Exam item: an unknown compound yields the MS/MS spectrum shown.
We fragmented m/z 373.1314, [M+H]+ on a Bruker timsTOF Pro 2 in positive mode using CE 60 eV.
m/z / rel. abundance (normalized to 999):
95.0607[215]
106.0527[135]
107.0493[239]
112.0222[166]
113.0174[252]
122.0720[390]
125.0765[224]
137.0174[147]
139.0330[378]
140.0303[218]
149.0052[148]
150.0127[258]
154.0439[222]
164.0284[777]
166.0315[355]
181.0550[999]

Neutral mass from [M+H]+: 373.1314 - 1.0073 = 372.1241 Da.
Elemental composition C16H19F3N4OS (+2.6 ppm, RDBE 8), picked from 111 formulas within 10 ppm.
Candidate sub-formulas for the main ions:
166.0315 C8H8NOS+, loss of C8H12F3N3
139.0330 C6H7N2S+, loss of C10H13F3N2O
125.0765 C8H10F+, loss of C8H10F2N4OS
113.0174 C4H5N2S+, loss of C12H15F3N2O
107.0493 C7H7O+, loss of C9H13F3N4S
Name: N-[4-(1-methyl-1H-pyrazol-4-yl)-1,3-thiazol-2-yl]-2-[4-(trifluoromethyl)cyclohexyl]acetamide; Formula: C16H19F3N4OS; SMILES: C(C(=O)Nc1nc(-c2cnn(C)c2)cs1)C1CCC(C(F)(F)F)CC1
